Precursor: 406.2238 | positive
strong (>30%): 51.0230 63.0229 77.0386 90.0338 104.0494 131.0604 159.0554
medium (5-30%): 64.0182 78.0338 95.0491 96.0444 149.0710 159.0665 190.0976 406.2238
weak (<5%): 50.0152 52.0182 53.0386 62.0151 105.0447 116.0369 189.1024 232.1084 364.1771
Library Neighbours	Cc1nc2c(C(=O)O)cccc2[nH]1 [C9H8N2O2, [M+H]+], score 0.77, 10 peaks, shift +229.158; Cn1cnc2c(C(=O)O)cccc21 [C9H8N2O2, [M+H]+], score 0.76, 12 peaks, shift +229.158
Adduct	[M+H]+
Neutral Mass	405.2165
Candidate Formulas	C23H27N5O2 (+0.1 ppm), C15H31N7O4S (+1.7 ppm), C22H31NO6 (+3.4 ppm), C13H34ClFN7O2P (-4.7 ppm); 34 CHNOPSFCl formulas within 5 ppm
Formula	C23H27N5O2
Fragments	159.0554 C9H7N2O+; 104.0494 C7H6N+; 63.0229 C5H3+
Class	Piperidines / N-acylpiperidines
Smiles	c12cc(C(=O)N3CCC4(CC3)CC(=O)c3c(cnn3C(C)C)C4)ccc1nc(C)[nH]2
Instrument	Orbitrap ID-X, MSn scans merged into one pseudo-MS2
Collision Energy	stepped or merged NCE 20/40/45/60
